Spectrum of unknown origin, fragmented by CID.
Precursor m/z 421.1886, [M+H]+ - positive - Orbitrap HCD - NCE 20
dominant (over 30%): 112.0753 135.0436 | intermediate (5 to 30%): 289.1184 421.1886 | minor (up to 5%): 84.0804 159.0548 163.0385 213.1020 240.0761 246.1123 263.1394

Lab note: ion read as [M+H]+, so M = 421.1886 - 1.0073 = 420.1813 Da.
With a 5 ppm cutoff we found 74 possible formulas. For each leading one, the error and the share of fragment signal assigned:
C21H29N2O5P -0.2 ppm, 100%
C22H29ClN2O4 -0.6 ppm, 100%
C20H25FN4O5 +1.0 ppm, 100%
C16H24N10O2S +2.1 ppm, 100%
C23H24N4O4 +3.7 ppm, 100%
Fragment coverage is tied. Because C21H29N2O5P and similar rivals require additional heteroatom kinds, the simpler C23H24N4O4 is chosen (+3.7 ppm; RDBE 14).
Fragment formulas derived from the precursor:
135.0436 C8H7O2+, loss of C15H18N4O2; methylenedioxybenzyl or methoxybenzoyl
112.0753 C6H10NO+, loss of C17H15N3O3
The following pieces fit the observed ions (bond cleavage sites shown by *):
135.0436 *Cc1ccc2c(c1)OCO2
112.0753 *C(=O)C1CCN(*)CC1
The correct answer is N-[(2H-1,3-BENZODIOXOL-5-YL)METHYL]-1-[3-(2-METHYLPHENYL)-1,2,4-OXADIAZOL-5-YL]PIPERIDINE-4-CARBOXAMIDE, C23H24N4O4, SMILES Cc1ccccc1-c1noc(N2CCC(C(=O)NCc3ccc4c(c3)OCO4)CC2)n1.
